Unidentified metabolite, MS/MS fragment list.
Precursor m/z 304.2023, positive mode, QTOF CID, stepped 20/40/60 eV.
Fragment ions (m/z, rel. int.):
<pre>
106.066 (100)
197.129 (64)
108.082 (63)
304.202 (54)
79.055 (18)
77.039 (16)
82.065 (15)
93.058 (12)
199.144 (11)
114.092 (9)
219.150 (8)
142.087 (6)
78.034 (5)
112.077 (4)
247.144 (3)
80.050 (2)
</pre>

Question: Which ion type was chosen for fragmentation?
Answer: [M+H]+
Question: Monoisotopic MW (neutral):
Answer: 303.1947
Question: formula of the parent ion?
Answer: C17H26N3O2+
Question: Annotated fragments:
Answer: 197.129 C10H17N2O2+; 108.082 C7H10N+; 106.066 C7H8N+
Question: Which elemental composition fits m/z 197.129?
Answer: C10H17N2O2+
Question: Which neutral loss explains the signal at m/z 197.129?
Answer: C7H9N
Question: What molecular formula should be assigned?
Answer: C17H25N3O2
Question: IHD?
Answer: 7
Question: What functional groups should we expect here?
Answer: amide; alcohol; tertiary amine; pyridine; piperidine
Question: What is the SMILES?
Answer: Cc1ncccc1CN1CCC(C(O)C(=O)NC2CC2)CC1
